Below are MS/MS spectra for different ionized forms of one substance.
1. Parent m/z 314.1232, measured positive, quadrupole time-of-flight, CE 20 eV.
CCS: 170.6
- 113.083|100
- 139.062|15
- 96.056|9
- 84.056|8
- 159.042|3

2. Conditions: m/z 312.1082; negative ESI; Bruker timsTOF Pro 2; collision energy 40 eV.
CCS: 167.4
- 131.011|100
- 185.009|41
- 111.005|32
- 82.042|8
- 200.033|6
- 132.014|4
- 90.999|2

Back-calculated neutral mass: 313.1159 from 314.1232 as [M+H]+; 313.1155 from 312.1082 as [M-H]-.
Neutral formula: C13H14F3N5O
Which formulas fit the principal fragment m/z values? from the [M+H]+ precursor, 139.062 C5H7N4O+; 113.083 C4H9N4+; 96.056 C4H6N3+; 84.056 C3H6N3+
SMILES: CC(NC(=O)NCc1ncnn1C)c1cc(F)c(F)c(F)c1
